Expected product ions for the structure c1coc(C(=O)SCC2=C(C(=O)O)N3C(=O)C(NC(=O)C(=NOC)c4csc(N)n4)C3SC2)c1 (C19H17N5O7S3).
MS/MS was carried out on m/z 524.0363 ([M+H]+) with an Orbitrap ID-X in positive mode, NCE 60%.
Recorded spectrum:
95.0126 | 641 <C5H3O2+>
99.0010 | 79 <C3H3N2S+>
112.0214 | 119 <C5H6NS+>
125.0041 | 999 <C4H3N3S+>
126.0119 | 710 <C4H4N3S+>
127.0197 | 318 <C4H5N3S+>
140.0163 | 90 <C6H6NOS+>
140.9991 | 174 <C4H3N3OS+>
156.0227 | 108 <C5H6N3OS+>
166.0307 | 269 <C6H6N4S+>
182.0257 | 93 <C6H6N4OS+>
183.0335 | 81 <C6H7N4OS+>
